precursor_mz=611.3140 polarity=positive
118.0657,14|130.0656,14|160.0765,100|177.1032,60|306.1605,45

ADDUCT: [2M+H]+
NEUTRAL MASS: 305.1528
FORMULA: C19H19N3O
FRAGMENTS: 306.1605 C19H20N3O+, 177.1032 C10H13N2O+, 160.0765 C10H10NO+, 130.0656 C9H8N+, 118.0657 C8H8N+
SMILES: CC(NCC1CC(=O)Nc2ccccc21)c1cccc(C#N)c1
INSTRUMENT: Bruker timsTOF Pro 2
COLLISION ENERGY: 40 eV
CCS: 245.9
